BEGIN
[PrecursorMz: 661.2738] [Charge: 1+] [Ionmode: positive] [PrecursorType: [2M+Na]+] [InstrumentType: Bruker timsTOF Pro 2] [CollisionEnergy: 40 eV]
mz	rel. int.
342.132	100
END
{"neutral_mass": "319.1420", "formula": "C17H21NO5", "rdbe": "8"}
